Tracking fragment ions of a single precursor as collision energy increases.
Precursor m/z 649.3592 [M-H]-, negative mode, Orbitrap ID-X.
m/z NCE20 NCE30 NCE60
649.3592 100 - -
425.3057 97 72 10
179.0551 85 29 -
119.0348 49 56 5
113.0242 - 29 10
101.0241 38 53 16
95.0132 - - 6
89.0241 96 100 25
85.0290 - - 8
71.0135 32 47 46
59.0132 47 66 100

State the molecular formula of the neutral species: C35H54O11
SMILES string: CC1(C)CCC2(C(=O)O)CCC3=C(CCC4C3(C)CCC3C4(C)CC(O)C(OC4OC(CO)C(O)C(O)C4O)C3(C)C(=O)O)C2C1
Identified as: Fallaxsaponin A
